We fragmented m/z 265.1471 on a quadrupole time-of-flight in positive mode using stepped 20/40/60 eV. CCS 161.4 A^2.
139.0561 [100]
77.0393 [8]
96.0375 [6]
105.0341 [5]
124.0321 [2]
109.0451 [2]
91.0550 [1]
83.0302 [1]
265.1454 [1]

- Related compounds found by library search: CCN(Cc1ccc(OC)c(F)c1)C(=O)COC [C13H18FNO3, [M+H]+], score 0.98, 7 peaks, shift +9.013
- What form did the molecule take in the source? [M+H]+
- Formula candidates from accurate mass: C12H24O4S (+1.1 ppm), C13H20N4S (-4.0 ppm), C13H17FN4O (+4.5 ppm), C14H26Cl2 (-5.0 ppm), C10H21FN4OS (-8.3 ppm); 13 CHNOPSFCl formulas within 10 ppm
- Neutral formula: C13H17FN4O
- Peak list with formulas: 139.0561 C8H8FO+; 105.0341 C7H5O+; 96.0375 C6H5F+
- Structure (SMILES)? COc1ccc(CN(C)Cc2cn(C)nn2)cc1F
